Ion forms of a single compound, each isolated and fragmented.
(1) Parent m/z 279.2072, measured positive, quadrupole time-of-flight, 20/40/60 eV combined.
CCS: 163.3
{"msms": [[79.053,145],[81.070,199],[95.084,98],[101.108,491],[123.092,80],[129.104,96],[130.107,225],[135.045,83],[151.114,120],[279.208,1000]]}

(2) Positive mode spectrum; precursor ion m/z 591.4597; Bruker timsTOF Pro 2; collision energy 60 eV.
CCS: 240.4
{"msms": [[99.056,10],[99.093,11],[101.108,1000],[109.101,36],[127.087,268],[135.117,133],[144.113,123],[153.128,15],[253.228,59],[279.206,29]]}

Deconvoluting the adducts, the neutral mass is 295.2265 from 279.2072 as [M+H-NH3]+, 295.2262 from 591.4597 as [2M+H]+.
Formula: C16H29N3O2
Fragments: from the [M+H-NH3]+ precursor, 151.114 C10H15O+; 101.108 C5H13N2+; 95.084 C7H11+; 81.070 C6H9+; 79.053 C6H7+
Smiles: CC(CC(=O)N1CCCN(C(N)=O)CC1)C1CCCCC1
